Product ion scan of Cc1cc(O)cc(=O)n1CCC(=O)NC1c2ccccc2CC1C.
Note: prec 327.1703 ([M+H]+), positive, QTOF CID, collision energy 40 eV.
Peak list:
72.045:4[C3H6NO+] 91.055:17[C7H7+] 108.045:3[C6H6NO+] 116.062:3[C9H8+] 126.055:84[C6H8NO2+] 129.070:4[C10H9+] 131.086:100[C10H11+] 180.066:11[C9H10NO3+]
CCS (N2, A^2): 183.3
